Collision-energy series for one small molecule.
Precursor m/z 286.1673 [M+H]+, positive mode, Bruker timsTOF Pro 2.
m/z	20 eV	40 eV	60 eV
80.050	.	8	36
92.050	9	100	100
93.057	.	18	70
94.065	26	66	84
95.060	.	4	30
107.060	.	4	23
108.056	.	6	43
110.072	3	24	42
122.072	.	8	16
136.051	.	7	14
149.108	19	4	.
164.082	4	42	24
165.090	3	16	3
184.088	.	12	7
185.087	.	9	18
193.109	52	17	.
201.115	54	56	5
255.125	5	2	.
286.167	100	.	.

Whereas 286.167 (C15H20N5O+) is the most intense fragment under gentle conditions, 92.050 (C6H6N+) prevails under harsh ones.
FRAGMENTS: 193.109 C9H13N4O+, 184.088 C11H10N3+, 165.090 C8H11N3O+, 164.082 C8H10N3O+, 149.108 C9H13N2+, 136.051 C6H6N3O+, 122.072 C6H8N3+, 110.072 C5H8N3+
FORMULA: C15H19N5O
SMILES: CN(Cc1cccnc1)C1CCN(c2cnn(C)c2)C1=O
NAME: 1-(1-methyl-1H-pyrazol-4-yl)-3-{methyl[(pyridin-3-yl)methyl]amino}pyrrolidin-2-one
